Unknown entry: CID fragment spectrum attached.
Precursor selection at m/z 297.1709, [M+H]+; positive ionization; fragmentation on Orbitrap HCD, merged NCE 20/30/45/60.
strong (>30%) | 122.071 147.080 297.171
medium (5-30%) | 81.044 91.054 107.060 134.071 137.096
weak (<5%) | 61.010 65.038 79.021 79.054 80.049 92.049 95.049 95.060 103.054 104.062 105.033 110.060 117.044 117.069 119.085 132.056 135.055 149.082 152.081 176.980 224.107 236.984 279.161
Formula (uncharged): C17H20N4O
Which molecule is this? 6-[4-(propan-2-yl)benzoyl]-5H,6H,7H,8H-pyrido[4,3-d]pyrimidin-2-amine
Give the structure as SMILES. CC(C)c1ccc(C(=O)N2CCc3nc(N)ncc3C2)cc1
